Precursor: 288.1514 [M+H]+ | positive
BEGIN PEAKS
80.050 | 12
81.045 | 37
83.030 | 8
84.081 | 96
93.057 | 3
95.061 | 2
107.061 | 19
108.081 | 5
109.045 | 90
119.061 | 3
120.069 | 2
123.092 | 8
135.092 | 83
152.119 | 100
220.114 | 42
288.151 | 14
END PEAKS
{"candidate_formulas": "C16H18FN3O (+2.6 ppm), C10H20F3N3O3 (-5.4 ppm), C9H15F2N9 (+7.9 ppm), C11H21N5O2S (+8.8 ppm); 16 CHNOPSFCl formulas within 10 ppm", "formula": "C16H18FN3O", "groups": "amide; benzene ring; piperidine; pyrazole; aryl fluoride", "smiles": "O=C(Cc1ccc(F)cc1)N1CCCCC1c1cn[nH]c1", "instrument": "Bruker timsTOF Pro 2", "collision_energy": "stepped 20/40/60 eV", "ccs": "167.5"}
